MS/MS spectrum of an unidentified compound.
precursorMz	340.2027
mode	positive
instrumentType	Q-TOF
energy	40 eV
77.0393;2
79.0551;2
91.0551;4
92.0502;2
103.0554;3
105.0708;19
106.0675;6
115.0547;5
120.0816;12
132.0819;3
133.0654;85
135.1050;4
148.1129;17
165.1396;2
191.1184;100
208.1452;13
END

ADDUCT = [M+H]+
NEUTRAL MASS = 339.1947
PRECURSOR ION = C20H26N3O2+
FRAGMENTS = 208.1452 C11H18N3O+; 191.1184 C11H15N2O+; 148.1129 C10H14N+; 133.0654 C9H9O+; 120.0816 C8H10N+; 115.0547 C9H7+; 106.0675 C7H8N+; 105.0708 C8H9+
DIAGNOSTIC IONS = 91.0551 = benzyl/tropylium
FORMULA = C20H25N3O2
RDBE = 10
GROUPS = alcohol, urea, benzene ring, pyridine
SMILES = C(NC(=O)NC1c2ccccc2CC1O)C(c1cccnc1)C(C)C
